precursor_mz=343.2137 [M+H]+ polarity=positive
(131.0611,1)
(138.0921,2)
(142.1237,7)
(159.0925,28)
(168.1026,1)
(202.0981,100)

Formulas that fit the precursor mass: C19H26N4O2 (+2.5 ppm), C15H32ClFN2O3 (-6.2 ppm), C24H26N2 (-9.3 ppm); 33 CHNOPSFCl formulas within 10 ppm. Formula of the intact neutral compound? C19H26N4O2. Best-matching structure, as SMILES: O=C(NCCCc1nc2ccccc2[nH]1)N1CCC2(CCOCC2)C1. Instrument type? Bruker timsTOF Pro 2. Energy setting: 40 eV. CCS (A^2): 191.2.
